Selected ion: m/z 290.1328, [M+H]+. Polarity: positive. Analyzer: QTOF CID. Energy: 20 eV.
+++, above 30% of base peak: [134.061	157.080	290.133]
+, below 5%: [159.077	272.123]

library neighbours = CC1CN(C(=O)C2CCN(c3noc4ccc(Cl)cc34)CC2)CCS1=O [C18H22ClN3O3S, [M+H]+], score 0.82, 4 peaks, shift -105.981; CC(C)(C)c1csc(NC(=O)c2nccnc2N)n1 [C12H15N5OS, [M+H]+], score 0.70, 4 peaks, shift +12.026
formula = C15H19N3OS
fragments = 157.080 C7H13N2S+, 134.061 C8H8NO+
groups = amide; pyridine; thiazole
smiles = CC(C)(C)c1csc(NC(=O)CCc2cccnc2)n1
name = N-(4-tert-butyl-1,3-thiazol-2-yl)-3-(pyridin-3-yl)propanamide
